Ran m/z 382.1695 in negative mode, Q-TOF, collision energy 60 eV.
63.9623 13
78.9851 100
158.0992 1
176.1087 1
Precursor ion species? [M+HCOO]-. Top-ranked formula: C18H27NO3S. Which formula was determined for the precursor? C19H28NO5S-. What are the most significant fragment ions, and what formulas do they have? 78.9851 CH3O2S-, 63.9623 O2S-. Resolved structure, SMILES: CS(=O)(=O)C1CCCCC1NC(=O)CC(C)(C)c1ccccc1.
